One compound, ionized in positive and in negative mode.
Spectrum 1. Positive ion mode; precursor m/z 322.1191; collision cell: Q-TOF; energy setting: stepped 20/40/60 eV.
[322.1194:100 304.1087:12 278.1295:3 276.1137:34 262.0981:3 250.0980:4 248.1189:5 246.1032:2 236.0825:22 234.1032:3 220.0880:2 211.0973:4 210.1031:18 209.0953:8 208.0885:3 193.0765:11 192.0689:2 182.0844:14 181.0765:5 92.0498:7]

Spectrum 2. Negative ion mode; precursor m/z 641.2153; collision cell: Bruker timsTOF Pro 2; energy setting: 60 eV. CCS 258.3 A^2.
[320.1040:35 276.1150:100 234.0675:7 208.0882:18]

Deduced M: 321.1118 from 322.1191 as [M+H]+; 321.1113 from 641.2153 as [2M-H]-.
1. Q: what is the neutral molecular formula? C18H15N3O3
2. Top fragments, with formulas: from the [M+H]+ precursor, 304.1087 C18H14N3O2+, 276.1137 C17H14N3O+, 236.0825 C14H10N3O+, 210.1031 C13H12N3+, 193.0765 C13H9N2+
3. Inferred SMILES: O=C(O)C1CC1C(=O)Nc1cccc(-c2nc3ccccc3[nH]2)c1
